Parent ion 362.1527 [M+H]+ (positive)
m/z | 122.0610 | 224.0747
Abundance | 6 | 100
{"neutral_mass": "361.1460", "formula": "C18H23N3O3S", "precursor_ion": "C18H24N3O3S+", "fragments": "224.0747 C11H14NO2S+, 122.0610 C7H8NO+", "smiles": "c1(C)cc(C)c(C(=O)NC(C)c2ccc(N3CCCS3(=O)=O)cc2)[nH]1", "instrument": "Bruker timsTOF Pro 2", "collision_energy": "20 eV", "ccs": "190.9"}
